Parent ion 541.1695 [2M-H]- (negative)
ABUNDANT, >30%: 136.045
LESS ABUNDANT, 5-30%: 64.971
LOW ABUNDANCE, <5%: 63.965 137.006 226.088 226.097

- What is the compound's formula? C12H17NO4S
- Tentative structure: CCN(CC)S(=O)(=O)c1cc(C(=O)O)ccc1C
- What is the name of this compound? 3-(diethylsulfamoyl)-4-methylbenzoic acid
- MS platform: Bruker timsTOF Pro 2
- CE: 60 eV
- Collision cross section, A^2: 221.7
